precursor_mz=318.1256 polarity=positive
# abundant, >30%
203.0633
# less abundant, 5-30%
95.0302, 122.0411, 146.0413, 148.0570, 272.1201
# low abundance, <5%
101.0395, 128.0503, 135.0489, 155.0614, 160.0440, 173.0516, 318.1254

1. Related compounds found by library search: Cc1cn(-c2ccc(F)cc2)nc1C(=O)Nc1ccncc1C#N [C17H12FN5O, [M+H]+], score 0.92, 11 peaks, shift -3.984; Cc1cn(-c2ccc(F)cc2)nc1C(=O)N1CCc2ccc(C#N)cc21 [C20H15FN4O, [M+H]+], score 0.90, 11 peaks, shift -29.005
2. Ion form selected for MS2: [M+H]+
3. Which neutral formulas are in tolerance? C16H16FN3O3 (+2.4 ppm), C13H23ClF3NS (-2.7 ppm), C12H15N9S (+3.8 ppm); 51 CHNOPSFCl formulas within 10 ppm
4. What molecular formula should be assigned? C16H16FN3O3
5. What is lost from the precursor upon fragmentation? CH2O2 (formic acid (or H2O + CO)) to 272.1201
6. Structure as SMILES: Cc1cn(-c2ccc(F)cc2)nc1C(=O)NC(C(=O)O)C1CC1
7. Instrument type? Bruker timsTOF Pro 2
8. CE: stepped 20/40/60 eV
9. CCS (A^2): 175.5
